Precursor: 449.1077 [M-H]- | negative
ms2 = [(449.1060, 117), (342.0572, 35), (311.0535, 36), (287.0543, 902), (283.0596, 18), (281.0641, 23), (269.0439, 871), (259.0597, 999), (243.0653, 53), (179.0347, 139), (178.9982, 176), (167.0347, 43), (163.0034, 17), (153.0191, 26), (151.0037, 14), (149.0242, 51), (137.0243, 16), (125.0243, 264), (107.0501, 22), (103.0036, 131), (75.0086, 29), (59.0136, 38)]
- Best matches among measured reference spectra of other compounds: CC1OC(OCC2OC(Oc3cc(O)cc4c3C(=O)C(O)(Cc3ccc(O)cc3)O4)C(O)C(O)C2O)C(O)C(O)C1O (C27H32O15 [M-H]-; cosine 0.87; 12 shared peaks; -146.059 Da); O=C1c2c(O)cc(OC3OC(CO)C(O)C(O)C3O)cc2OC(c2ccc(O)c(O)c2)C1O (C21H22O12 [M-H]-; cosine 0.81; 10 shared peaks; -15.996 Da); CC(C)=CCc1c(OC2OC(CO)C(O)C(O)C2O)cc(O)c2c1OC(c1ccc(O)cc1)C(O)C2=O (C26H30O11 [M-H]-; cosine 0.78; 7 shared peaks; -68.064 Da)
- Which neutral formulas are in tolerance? C14H27FN2O9S2 (+1.7 ppm), C10H23F4N4O9P (+2.4 ppm), C21H22O11 (-2.7 ppm), C13H22F3N4O8P (+5.0 ppm); 164 CHNOPSFCl formulas within 5 ppm
- Based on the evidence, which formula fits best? C21H22O11
- Determine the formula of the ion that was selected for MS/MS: C21H21O11-
- Which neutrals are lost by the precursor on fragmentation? C6H10O5 (an anhydrohexose) to 287.0543; C6H12O6 (a hexose) to 269.0439
- Compound: Hovetrichoside C
- Predicted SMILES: O=C1c2c(OC3OC(CO)C(O)C(O)C3O)cc(O)cc2OC1(O)Cc1ccc(O)cc1
- Which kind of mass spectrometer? Orbitrap ID-X
- Energy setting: NCE 30
